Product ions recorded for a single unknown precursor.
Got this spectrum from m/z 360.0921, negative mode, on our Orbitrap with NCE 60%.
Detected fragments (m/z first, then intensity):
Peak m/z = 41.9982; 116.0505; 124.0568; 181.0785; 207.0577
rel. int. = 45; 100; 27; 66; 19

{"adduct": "[M+Cl]-", "formula": "C18H16FN3O2", "smiles": "Cc1ccc(NC(=O)CNC(=O)c2c[nH]c3ccccc23)cc1F", "name": "N-(3-fluoro-4-methylphenyl)-2-[(1H-indol-3-yl)formamido]acetamide"}
